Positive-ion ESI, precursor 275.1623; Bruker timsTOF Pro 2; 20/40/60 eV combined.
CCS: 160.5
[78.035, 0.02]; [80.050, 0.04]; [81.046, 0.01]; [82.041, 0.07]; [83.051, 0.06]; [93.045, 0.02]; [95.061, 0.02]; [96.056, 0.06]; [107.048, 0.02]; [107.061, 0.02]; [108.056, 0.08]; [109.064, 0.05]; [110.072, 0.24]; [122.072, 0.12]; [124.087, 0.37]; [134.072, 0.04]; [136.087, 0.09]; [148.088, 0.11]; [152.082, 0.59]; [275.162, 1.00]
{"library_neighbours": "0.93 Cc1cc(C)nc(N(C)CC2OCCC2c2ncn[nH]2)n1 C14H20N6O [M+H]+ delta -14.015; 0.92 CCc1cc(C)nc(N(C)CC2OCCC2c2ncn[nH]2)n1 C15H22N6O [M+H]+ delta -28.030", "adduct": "[M+H]+", "formula": "C13H18N6O", "precursor_ion": "C13H19N6O+", "fragments": "152.082 C7H10N3O+, 148.088 C8H10N3+, 136.087 C7H10N3+, 124.087 C6H10N3+, 122.072 C6H8N3+, 110.072 C5H8N3+, 108.056 C5H6N3+, 82.041 C3H4N3+", "smiles": "Cc1ccnc(N(C)CC2OCCC2c2ncn[nH]2)n1"}
